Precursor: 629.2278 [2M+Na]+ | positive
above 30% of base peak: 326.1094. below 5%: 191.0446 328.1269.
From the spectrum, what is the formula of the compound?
C13H16F3N3O2
Which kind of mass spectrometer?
Bruker timsTOF Pro 2
CE:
40 eV
Collision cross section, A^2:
244.9
